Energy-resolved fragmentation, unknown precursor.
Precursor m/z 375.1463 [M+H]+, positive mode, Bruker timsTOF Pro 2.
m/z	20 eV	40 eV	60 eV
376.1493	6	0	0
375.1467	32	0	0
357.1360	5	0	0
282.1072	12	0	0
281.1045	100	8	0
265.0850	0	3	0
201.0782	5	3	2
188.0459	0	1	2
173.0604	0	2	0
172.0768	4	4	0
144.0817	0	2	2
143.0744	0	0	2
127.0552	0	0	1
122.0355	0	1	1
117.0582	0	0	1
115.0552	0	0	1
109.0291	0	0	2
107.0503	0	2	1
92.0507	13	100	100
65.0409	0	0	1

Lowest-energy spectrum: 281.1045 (C15H13N4O2+) on top. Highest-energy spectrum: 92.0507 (C6H6N+) on top.
{"fragments": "281.1045 C15H13N4O2+; 92.0507 C6H6N+", "formula": "C21H18N4O3", "smiles": "O=C(Nc1ccn(Cc2cccnc2)n1)c1occc1COc1ccccc1"}
